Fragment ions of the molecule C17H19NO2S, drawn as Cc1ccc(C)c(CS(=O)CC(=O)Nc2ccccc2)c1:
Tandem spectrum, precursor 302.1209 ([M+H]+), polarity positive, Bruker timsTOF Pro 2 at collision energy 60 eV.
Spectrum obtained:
- > 30 %: 119.0860 [C9H11+], 91.0545 [C7H7+]
- 5–30 %: 93.0710 [C7H9+], 77.0389 [C6H5+], 104.0626 [C8H8+], 103.0549 [C8H7+], 117.0709 [C9H9+], 115.0542, 79.0544 [C6H7+]
- ≤ 5 %: 78.0478 [C6H6+], 79.0581
Collision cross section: 246.1
